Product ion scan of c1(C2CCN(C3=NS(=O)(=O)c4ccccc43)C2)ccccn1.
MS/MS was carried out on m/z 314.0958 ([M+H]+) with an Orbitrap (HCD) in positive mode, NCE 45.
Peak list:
big peaks [30-100%] | 132.0802 [C9H10N+]
mid-size peaks [5-30%] | 314.0959 [C16H16N3O2S+] 117.0567 [C8H7N+] 120.0802 [C8H10N+] 130.0645 [C9H8N+] 147.0911 [C9H11N2+]
small peaks [0-5%] | 195.0219 [C8H7N2O2S+] 118.0646 [C8H8N+] 119.0724 [C8H9N+] 106.0645 [C7H8N+]
